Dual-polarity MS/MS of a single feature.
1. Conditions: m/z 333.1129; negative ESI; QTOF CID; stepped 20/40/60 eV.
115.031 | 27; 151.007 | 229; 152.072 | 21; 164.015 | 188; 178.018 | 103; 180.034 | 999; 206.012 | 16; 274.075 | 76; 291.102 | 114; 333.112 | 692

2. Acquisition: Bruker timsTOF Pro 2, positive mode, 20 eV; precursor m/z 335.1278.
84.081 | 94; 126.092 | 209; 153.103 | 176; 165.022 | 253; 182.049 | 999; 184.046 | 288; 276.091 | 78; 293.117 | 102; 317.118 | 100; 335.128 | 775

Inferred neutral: 334.1202 from 333.1129 as [M-H]-, 334.1205 from 335.1278 as [M+H]+
formula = C16H19ClN4O2
fragments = from the [M+H]+ precursor, 293.117 C14H18ClN4O+; 182.049 C8H9ClN3+; 165.022 C8H6ClN2+; 153.103 C8H13N2O+; 126.092 C7H12NO+
smiles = C=C(C)CC(NC(C)=O)C(=O)NCc1nc2cc(Cl)ccc2[nH]1
